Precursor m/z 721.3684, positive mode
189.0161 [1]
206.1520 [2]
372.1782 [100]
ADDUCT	[2M+Na]+
FORMULA	C19H27NO5
FRAGMENTS	372.1782 C19H27NNaO5+
GROUPS	carboxylic acid; amide; furan
SMILES	C12(CCCCC1)C(NC(=O)c1c(C)coc1CC(=O)O)CC2OCC
INSTRUMENT	Bruker timsTOF Pro 2
COLLISION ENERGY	20/40/60 eV combined
CCS	270.2
